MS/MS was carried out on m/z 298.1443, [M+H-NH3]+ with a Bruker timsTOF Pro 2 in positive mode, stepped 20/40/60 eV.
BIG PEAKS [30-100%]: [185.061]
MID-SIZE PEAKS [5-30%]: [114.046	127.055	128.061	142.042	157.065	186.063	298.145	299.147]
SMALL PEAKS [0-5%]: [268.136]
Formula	C18H22N2O3
Fragments	185.061 C12H9O2+; 157.065 C11H9O+; 127.055 C10H7+
Groups	amide, methoxy, primary amine, benzene ring
Name	N-[(4-aminooxan-4-yl)methyl]-4-methoxynaphthalene-1-carboxamide
Smiles	COc1ccc(C(=O)NCC2(N)CCOCC2)c2ccccc12
